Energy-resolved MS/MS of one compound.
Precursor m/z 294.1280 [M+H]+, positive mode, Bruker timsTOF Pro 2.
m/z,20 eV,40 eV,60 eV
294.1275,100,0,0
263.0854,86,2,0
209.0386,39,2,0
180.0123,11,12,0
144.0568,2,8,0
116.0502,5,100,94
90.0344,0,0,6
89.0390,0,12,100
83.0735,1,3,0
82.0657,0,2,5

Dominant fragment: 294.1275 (C14H20N3O2S+) at low energy, 89.0390 (C7H5+) at high energy.
Fragments: 263.0854 C13H15N2O2S+, 209.0386 C9H9N2O2S+, 180.0123 C8H6NO2S+, 116.0502 C8H6N+, 89.0390 C7H5+
Formula: C14H19N3O2S
Smiles: CNC1CCN(S(=O)(=O)c2cc(C#N)ccc2C)CC1
